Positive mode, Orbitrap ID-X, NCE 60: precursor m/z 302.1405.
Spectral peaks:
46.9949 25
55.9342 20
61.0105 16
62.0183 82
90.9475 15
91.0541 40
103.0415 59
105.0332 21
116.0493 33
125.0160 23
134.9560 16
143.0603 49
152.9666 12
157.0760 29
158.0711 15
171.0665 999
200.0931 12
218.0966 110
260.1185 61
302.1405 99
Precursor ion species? [M+H]+. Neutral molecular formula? C18H15N5. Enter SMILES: Cc1ccc(Nc2cc(-c3ccccc3)nc3ncnn23)cc1.
